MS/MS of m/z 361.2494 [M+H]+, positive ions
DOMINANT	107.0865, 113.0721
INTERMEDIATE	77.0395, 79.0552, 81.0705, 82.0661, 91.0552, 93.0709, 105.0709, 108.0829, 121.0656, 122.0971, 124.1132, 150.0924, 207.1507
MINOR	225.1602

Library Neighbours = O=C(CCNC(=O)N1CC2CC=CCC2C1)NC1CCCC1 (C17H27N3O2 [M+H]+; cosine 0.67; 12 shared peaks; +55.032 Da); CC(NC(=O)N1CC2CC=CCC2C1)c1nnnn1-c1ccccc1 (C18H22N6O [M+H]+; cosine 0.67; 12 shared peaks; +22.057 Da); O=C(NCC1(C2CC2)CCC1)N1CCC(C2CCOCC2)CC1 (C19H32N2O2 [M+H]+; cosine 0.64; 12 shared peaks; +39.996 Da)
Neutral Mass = 360.2413
Formula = C21H32N2O3
Precursor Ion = C21H33N2O3+
Smiles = CC(CNC(=O)N1CCC(O)(C2CC2)CC1)Oc1ccc(C(C)C)cc1
Name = 4-cyclopropyl-4-hydroxy-N-{2-[4-(propan-2-yl)phenoxy]propyl}piperidine-1-carboxamide
Instrument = Bruker timsTOF Pro 2
Collision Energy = 40 eV
Ccs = 200.1
